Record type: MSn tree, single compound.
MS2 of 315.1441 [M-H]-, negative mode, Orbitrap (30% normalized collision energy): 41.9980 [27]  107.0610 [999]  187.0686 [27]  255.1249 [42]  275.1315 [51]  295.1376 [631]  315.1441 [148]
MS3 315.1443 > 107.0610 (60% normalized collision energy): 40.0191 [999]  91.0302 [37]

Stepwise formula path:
C14H18F3N4O- -(C8H11F3N2O)-> C6H7N2-
1. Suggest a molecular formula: C14H19F3N4O
2. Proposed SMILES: Cc1ncc(C(=O)NC2CCCN(CC(F)(F)F)C2)c(C)n1
